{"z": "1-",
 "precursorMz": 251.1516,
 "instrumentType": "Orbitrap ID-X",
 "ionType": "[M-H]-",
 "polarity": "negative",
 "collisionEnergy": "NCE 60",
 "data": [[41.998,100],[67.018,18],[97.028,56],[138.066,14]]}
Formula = C12H20N4O2
Diagnostic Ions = 41.998 = cyanate
Groups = amide
Smiles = CC(C)CCNC(=O)C1CCn2c(n[nH]c2=O)C1
